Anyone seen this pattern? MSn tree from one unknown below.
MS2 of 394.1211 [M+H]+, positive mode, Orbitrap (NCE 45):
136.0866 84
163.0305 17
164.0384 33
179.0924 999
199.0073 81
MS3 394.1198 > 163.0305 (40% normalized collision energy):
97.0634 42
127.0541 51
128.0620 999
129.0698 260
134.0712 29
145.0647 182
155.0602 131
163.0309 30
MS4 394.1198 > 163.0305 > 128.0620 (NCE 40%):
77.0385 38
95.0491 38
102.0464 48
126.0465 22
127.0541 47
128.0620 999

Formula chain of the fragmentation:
C18H22Cl2N5O+ -(C8H14ClN5O)-> C10H8Cl+ -(Cl)-> C10H8+
1. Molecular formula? C18H21Cl2N5O
2. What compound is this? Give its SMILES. Cc1nc2n(n1)CC(NC(=O)N1CCCC1c1ccc(Cl)c(Cl)c1)CC2
